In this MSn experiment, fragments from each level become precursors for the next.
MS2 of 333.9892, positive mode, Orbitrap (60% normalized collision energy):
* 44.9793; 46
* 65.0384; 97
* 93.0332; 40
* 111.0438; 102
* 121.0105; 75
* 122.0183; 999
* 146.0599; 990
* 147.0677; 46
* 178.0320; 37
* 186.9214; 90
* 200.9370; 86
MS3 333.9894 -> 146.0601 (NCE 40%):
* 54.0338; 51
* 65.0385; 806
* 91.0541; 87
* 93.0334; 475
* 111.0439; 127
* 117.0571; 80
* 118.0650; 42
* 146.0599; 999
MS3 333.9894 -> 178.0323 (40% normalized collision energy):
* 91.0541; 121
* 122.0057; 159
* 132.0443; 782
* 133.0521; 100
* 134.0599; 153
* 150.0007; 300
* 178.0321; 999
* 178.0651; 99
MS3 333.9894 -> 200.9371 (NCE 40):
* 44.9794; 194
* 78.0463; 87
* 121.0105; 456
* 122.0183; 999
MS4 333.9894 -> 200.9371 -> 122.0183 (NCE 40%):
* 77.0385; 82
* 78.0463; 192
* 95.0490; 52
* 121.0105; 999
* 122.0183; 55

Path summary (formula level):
C15H13BrNOS+ -(C6H5BrS)-> C9H8NO+
C15H13BrNOS+ -(C6H5Br)-> C9H8NOS+
C15H13BrNOS+ -(C8H7NO)-> C7H6BrS+ -(Br)-> C7H6S+
ADDUCT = [M+H]+
FORMULA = C15H12BrNOS
SMILES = Brc1ccc(SCCc2nc3ccccc3o2)cc1
